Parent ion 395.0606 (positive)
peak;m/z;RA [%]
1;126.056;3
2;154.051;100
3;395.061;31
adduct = [M+H]+
formula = C17H19BrN2O4
fragments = 154.051 C7H8NO3+; 126.056 C6H8NO2+
smiles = CC1(C)CN(C(=O)CCN2C(=O)CCC2=O)c2ccc(Br)cc2O1
instrument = Bruker timsTOF Pro 2
collision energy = 20 eV
ccs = 186.4
